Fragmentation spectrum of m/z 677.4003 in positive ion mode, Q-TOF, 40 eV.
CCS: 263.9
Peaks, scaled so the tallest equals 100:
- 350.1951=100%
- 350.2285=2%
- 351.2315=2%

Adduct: [2M+Na]+
Formula: C18H25N5O
Fragments: 350.1951 C18H25N5NaO+
Rdbe: 9
